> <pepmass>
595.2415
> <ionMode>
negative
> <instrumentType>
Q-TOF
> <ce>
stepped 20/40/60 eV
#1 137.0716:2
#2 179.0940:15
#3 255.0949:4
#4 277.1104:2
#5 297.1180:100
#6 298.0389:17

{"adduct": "[2M-H]-", "precursor_ion": "C26H31F4N8O4-", "formula": "C13H16F2N4O2", "rdbe": "7", "smiles": "C1C(c2cc(O)nc(N)n2)CCN1C(=O)C1CC(F)(F)C1", "name": "2-amino-6-[1-(3,3-difluorocyclobutanecarbonyl)pyrrolidin-3-yl]pyrimidin-4-ol"}
